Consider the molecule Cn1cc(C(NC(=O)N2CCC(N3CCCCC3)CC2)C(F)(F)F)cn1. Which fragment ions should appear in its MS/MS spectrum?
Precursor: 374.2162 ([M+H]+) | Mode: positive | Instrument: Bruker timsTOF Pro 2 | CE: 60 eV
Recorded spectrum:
<MZ>163.0487 113.0519 167.1185 84.0818 124.1131 86.0973 206.0540 83.0614</MZ>
<relInt>100 39 31 27 15 10 9 6</relInt>
